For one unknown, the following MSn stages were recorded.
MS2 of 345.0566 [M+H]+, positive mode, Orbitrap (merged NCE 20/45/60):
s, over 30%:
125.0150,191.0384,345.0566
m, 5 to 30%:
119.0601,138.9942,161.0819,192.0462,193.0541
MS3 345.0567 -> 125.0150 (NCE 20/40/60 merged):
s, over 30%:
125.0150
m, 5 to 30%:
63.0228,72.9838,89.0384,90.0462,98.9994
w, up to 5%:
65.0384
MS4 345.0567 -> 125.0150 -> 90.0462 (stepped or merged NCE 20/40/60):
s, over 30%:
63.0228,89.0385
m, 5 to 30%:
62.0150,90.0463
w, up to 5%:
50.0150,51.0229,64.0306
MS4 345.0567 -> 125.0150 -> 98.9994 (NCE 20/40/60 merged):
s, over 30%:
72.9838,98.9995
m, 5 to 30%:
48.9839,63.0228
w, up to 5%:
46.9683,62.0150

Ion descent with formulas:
C16H14ClN4OS+ -(C9H8N4OS)-> C7H6Cl+ -(Cl)-> C7H6+
C16H14ClN4OS+ -(C9H8N4OS)-> C7H6Cl+ -(C2H2)-> C5H4Cl+
formula: C16H13ClN4OS
smiles: Cn1c(SCC(=O)c2ccc(Cl)cc2)nnc1-c1cccnc1
name: 1-(4-chlorophenyl)-2-{[4-methyl-5-(3-pyridinyl)-4H-1,2,4-triazol-3-yl]sulfanyl}ethanone
